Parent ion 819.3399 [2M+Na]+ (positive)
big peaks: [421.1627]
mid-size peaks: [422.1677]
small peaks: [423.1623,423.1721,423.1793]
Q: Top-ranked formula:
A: C24H22N4O2
Q: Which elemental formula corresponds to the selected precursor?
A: C48H44N8NaO4+
Q: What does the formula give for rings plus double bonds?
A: 16
Q: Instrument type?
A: Bruker timsTOF Pro 2
Q: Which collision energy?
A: 40 eV
Q: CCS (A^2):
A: 285.1
